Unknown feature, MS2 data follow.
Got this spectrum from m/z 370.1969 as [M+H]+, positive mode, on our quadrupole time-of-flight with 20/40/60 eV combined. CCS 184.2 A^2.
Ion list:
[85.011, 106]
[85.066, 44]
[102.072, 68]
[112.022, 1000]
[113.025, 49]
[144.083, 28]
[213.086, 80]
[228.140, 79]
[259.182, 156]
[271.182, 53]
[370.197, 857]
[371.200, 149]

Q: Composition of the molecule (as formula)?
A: C18H28FN3O2S
Q: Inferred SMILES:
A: Cc1ncsc1CN1CC(F)CC1CN(C)C(=O)CC1CCCCO1
